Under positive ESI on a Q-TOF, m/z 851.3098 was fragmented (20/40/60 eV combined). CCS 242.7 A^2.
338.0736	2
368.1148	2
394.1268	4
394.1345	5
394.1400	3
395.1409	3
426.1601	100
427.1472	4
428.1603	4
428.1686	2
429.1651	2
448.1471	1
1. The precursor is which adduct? [2M+H]+
2. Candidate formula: C21H23N5O3S
3. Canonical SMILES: c1(-c2csc(-c3ccccc3)n2)nc2c(c(=O)[nH]c(=O)n2CCCC)n1CCOC
